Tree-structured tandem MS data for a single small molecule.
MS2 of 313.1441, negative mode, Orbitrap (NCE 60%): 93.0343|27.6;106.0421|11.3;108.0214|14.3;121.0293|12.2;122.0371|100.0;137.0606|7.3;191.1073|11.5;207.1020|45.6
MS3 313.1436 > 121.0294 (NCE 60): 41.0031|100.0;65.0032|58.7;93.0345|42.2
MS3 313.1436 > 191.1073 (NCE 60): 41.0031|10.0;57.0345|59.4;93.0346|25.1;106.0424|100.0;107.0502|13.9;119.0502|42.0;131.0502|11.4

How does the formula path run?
C19H21O4- -(C12H16O2)-> C7H5O2-
C19H21O4- -(C7H6O2)-> C12H15O2-
Adduct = [M-H]-
Formula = C19H22O4
Class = Diarylheptanoids / Linear diarylheptanoids
Smiles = c1(O)ccc(CCCCC(=O)CCc2ccc(O)c(O)c2)cc1
